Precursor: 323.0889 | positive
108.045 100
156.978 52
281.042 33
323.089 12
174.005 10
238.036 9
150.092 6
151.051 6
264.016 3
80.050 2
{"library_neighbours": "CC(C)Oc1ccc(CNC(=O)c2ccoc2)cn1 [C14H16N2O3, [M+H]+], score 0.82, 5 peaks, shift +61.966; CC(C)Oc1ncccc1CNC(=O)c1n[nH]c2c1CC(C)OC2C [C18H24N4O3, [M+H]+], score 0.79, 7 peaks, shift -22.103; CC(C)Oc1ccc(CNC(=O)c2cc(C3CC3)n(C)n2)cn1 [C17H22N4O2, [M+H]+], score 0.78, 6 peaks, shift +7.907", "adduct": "[M+H]+", "candidate_formulas": "C14H18Cl2F2N2 (+0.4 ppm), C11H15FN2O8 (+1.2 ppm), C15H18N2O2S2 (+2.0 ppm), C15H15FN2O3S (+8.9 ppm); 83 CHNOPSFCl formulas within 10 ppm", "formula": "C15H18N2O2S2", "precursor_ion": "C15H19N2O2S2+", "fragments": "281.042 C12H13N2O2S2+; 174.005 C6H8NOS2+; 156.978 C6H5OS2+; 150.092 C9H12NO+; 108.045 C6H6NO+", "smiles": "CCCOc1ncccc1CNC(=O)c1sccc1SC", "name": "3-(methylsulfanyl)-N-[(2-propoxypyridin-3-yl)methyl]thiophene-2-carboxamide", "instrument": "Bruker timsTOF Pro 2", "collision_energy": "20 eV", "ccs": "176.4"}
